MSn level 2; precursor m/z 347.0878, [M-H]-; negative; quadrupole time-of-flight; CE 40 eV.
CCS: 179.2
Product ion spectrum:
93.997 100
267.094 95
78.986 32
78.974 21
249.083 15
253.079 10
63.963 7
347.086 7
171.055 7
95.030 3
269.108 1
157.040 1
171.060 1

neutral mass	348.0944
precursor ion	C17H16FN2O3S-
fragments	267.094 C16H12FN2O-; 253.079 C15H10FN2O-; 249.083 C16H10FN2-; 171.055 C10H7N2O-; 93.997 CH4NO2S-; 78.986 CH3O2S-; 78.974 HNO2S-; 63.963 O2S-
formula	C17H17FN2O3S
rdbe	10
groups	amide, sulfonamide, benzene ring, aryl fluoride
smiles	CS(=O)(=O)N1CCc2c(cccc2NC(=O)c2ccc(F)cc2)C1
